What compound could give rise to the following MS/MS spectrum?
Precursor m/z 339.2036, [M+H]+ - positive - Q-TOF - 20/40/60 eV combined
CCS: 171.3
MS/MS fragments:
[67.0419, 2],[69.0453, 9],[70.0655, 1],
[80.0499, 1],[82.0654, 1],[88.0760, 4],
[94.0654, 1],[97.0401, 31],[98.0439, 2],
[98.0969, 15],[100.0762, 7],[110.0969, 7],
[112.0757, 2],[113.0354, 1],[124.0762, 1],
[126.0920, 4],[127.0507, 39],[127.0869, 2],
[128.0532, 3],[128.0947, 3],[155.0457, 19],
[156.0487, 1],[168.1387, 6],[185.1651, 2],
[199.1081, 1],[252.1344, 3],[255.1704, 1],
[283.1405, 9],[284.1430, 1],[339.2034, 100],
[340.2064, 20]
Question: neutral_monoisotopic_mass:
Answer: 338.1954
Question: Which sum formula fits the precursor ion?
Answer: C16H27N4O4+
Question: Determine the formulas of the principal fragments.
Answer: 155.0457 C6H7N2O3+, 127.0507 C5H7N2O2+, 98.0969 C6H12N+, 97.0401 C4H5N2O+, 69.0453 C3H5N2+
Question: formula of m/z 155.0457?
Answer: C6H7N2O3+
Question: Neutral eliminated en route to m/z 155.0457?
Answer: C10H20N2O
Question: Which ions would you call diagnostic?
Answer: 100.0762 = methylene-morpholinium
Question: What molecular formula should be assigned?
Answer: C16H26N4O4
Question: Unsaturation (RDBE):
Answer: 6
Question: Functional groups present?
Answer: amide, tertiary amine, morpholine, pyrrolidine
Question: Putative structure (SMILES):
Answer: CCC1CN(C(=O)COCc2nc(C)no2)CC1N1CCOCC1
